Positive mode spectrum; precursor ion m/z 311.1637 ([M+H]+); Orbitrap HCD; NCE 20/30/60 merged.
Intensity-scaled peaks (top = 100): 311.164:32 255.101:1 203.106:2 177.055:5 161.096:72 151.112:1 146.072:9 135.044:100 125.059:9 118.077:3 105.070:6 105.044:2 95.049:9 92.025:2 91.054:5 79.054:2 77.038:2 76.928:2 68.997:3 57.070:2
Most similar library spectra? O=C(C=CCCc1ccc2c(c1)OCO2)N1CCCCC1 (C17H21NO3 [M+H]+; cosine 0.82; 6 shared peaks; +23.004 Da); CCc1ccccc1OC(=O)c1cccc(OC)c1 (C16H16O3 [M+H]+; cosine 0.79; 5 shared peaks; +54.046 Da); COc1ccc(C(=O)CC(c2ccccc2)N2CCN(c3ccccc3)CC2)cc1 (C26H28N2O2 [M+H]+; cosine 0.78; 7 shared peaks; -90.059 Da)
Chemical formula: C20H22O3
Give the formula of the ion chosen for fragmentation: C20H23O3+
Assign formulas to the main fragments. 161.096 C11H13O+; 146.072 C10H10O+; 135.044 C8H7O2+
Any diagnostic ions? 135.044 = methylenedioxybenzyl or methoxybenzoyl
Chemical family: Phenylpropanoids and polyketides > Linear 1,3-diarylpropanoids > Chalcones and dihydrochalcones
Suggested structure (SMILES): COc1ccc(C(=O)CC(=O)c2ccc(C(C)(C)C)cc2)cc1
So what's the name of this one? Avobenzone
